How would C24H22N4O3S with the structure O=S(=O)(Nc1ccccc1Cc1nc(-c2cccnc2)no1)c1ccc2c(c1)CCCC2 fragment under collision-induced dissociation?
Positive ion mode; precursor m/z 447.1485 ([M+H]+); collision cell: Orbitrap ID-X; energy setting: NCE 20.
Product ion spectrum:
>30%: 447.1479 [C24H23N4O3S+]. 5-30%: 159.0915	195.0473 [C10H11O2S+]	252.1005. <5%: 120.0554 [C6H6N3+]	149.0959	235.0742.
